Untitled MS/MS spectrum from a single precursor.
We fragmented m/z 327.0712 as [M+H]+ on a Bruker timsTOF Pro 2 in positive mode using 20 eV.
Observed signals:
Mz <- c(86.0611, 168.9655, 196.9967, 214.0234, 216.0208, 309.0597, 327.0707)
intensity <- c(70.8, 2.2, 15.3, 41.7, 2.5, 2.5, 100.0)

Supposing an [M+H]+ ion, M works out to 327.0712 - 1.0073 = 326.0639 Da.
Elemental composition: C14H19BrN2O2, +2.9 ppm, RDBE 6.
Main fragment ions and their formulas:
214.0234 C9H13BrN+, loss of C5H7NO2
196.9967 C9H10Br+, loss of C5H10N2O2
86.0611 C4H8NO+, loss of C10H12BrNO
Interpreted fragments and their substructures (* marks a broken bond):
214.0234 *NC(C)Cc1ccc(Br)cc1
196.9967 *C(C)Cc1ccc(Br)cc1
86.0611 *C1CC(O)CN1
Conclusion: N-[1-(4-bromophenyl)propan-2-yl]-4-hydroxypyrrolidine-2-carboxamide, C14H19BrN2O2, CC(Cc1ccc(Br)cc1)NC(=O)C1CC(O)CN1.
